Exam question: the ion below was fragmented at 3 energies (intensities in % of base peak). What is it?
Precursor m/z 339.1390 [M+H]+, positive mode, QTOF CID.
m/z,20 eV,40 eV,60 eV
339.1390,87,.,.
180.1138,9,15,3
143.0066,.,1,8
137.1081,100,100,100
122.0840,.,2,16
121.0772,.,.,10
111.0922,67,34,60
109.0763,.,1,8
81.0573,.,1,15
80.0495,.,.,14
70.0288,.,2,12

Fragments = 180.1138 C9H14N3O+, 122.0840 C7H10N2+, 111.0922 C6H11N2+, 80.0495 C5H6N+, 70.0288 C3H4NO+
Formula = C16H20ClFN4O
Smiles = Cc1nn(C)c(C)c1C(C)NC(=O)NCc1ccc(F)c(Cl)c1
